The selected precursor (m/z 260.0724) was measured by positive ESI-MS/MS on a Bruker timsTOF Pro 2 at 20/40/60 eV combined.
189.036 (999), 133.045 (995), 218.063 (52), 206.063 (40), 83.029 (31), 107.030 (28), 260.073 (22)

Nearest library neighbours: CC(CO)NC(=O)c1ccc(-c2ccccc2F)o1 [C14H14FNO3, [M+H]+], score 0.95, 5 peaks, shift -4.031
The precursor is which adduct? [M+H-H2O]+
Possible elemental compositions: C11H13F2NO5 (-1.8 ppm), C8H16N5O2PS (-2.0 ppm), C14H12FNO4 (+2.4 ppm), C6H17ClFN5O2S (-6.7 ppm), C9H18F3NOS2 (-9.0 ppm); 33 CHNOPSFCl formulas within 10 ppm
Deduce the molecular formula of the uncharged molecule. C14H12FNO4
Fragment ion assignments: 218.063 C12H9FNO2+, 206.063 C11H9FNO2+, 189.036 C11H6FO2+, 133.045 C9H6F+
SMILES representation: O=C(O)CCNC(=O)c1ccc(-c2ccc(F)cc2)o1
Common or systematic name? 3-{[5-(4-fluorophenyl)furan-2-yl]formamido}propanoic acid
